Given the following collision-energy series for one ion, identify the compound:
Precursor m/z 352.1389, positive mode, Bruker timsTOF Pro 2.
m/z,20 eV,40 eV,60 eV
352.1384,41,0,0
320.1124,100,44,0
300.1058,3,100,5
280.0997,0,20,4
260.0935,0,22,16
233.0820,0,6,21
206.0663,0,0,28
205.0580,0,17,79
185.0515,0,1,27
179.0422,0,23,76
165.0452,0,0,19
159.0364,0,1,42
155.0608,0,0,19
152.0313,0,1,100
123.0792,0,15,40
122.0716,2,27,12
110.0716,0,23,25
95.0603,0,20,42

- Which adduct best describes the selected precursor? [M+H]+
- Assign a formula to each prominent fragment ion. 320.1124 C15H13F3N5+; 300.1058 C15H12F2N5+; 280.0997 C15H11FN5+; 233.0820 C14H9N4+; 185.0515 C11H6FN2+; 155.0608 C10H7N2+; 122.0716 C6H8N3+; 110.0716 C5H8N3+
- Proposed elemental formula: C16H16F3N5O
- Which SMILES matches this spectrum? COCc1nc2n(n1)CC(Nc1cc(C#N)ccc1C(F)(F)F)CC2
